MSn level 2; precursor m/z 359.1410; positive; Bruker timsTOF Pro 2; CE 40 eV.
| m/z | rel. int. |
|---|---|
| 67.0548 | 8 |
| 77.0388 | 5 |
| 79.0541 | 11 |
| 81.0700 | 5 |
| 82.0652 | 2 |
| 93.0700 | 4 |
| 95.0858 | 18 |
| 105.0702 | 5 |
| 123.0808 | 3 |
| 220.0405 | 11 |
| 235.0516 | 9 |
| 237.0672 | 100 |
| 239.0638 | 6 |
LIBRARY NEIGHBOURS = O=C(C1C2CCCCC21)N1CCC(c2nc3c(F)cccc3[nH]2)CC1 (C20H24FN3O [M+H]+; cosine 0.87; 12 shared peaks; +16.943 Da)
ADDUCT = [M+H]+
FORMULA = C17H21F3N2OS
FRAGMENTS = 237.0672 C9H12F3N2S+, 235.0516 C9H10F3N2S+, 220.0405 C9H9F3NS+, 95.0858 C7H11+, 79.0541 C6H7+
SMILES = O=C(C1CC1C1CCC1)N1CCC(c2nc(C(F)(F)F)cs2)CC1
